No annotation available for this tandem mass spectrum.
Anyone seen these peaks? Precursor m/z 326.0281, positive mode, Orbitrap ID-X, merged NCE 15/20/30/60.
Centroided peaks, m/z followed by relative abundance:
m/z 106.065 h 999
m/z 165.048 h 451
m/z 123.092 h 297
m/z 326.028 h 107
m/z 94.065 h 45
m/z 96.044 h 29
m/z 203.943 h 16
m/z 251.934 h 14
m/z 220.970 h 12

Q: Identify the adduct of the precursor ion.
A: [M+H]+
Q: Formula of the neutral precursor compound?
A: C14H13Cl2N3S
Q: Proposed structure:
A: S=C(NCCc1ccccn1)Nc1ccc(Cl)c(Cl)c1
